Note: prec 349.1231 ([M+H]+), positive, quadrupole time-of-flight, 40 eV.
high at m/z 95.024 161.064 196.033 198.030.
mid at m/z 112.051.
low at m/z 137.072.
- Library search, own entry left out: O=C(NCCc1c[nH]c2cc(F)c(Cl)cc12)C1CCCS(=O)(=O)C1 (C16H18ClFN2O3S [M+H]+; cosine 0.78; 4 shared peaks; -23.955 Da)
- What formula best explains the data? C17H18ClFN4O
- Structure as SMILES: C(C)Cn1nccc1C(=O)NCCc1c[nH]c2cc(F)c(Cl)cc12
